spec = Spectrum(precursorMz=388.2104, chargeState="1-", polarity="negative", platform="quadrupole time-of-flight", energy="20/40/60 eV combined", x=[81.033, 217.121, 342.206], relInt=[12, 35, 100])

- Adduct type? [M+HCOO]-
- Candidate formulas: C17H25N7O (+0.4 ppm), C16H29F4NO2 (-3.6 ppm), C16H32ClF2NO2 (+9.4 ppm); 24 CHNOPSFCl formulas within 10 ppm
- Give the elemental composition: C17H25N7O
- Major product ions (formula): 342.206 C17H24N7O-, 217.121 C10H13N6-, 81.033 C5H5O-
- Assigned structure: CCCC1CC1NC(=O)Nc1cnn(Cc2nnc3n2CCCC3)c1
